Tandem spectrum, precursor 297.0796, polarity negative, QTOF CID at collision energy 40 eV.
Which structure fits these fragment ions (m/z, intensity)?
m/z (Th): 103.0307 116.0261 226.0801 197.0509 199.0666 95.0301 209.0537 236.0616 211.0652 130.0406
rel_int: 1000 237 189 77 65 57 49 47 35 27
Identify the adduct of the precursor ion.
[M-H]-
From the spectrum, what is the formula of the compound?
C15H11FN4O2
Enter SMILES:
N#Cc1ccc(C(=O)NC(C(N)=O)c2ccc(F)cc2)nc1
